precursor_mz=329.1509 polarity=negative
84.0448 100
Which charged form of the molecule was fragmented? [M-H]-
Give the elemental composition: C18H22N2O4
Any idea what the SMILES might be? CC1(C(=O)O)CCN(C(=O)c2ccc(CN3CCCC3=O)cc2)C1
State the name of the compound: 3-methyl-1-{4-[(2-oxopyrrolidin-1-yl)methyl]benzoyl}pyrrolidine-3-carboxylic acid
MS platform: Bruker timsTOF Pro 2
Which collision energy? 60 eV
CCS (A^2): 192.4
